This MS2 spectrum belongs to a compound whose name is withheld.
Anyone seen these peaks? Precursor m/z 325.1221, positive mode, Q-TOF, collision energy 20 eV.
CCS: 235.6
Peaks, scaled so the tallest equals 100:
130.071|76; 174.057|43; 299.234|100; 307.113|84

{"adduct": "[M+H]+", "formula": "C15H20N2O4S", "smiles": "CC1CN(C(=O)NCc2cccc(C(=O)O)c2)CCS(=O)C1"}
